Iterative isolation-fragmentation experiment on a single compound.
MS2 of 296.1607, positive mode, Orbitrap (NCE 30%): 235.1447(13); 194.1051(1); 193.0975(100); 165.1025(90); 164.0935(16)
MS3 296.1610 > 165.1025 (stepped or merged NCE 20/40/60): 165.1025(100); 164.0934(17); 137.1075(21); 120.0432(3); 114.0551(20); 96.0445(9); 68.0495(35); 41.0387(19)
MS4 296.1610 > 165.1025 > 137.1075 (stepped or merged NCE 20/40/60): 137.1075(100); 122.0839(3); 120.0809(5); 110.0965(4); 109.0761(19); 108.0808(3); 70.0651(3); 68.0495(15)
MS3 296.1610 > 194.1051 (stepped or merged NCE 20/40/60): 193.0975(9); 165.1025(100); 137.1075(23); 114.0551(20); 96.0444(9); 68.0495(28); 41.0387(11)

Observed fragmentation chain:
C14H22N3O4+ -(C5H9NO3)-> C9H13N2O+ -(CO)-> C8H13N2+
C14H22N3O4+ -(C4H8NO2)-> C10H14N2O2+
1. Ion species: [M+H]+
2. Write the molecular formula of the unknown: C14H21N3O4
3. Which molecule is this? 1-(5,10-dioxo-2,3,5a,6,7,8-hexahydro-1H-dipyrrolo[1,2-d:1',2'-f]pyrazin-10a-yl)propan-2-yl carbamate
4. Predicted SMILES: C(N)(=O)OC(C)CC12CCCN1C(=O)C1CCCN1C2=O
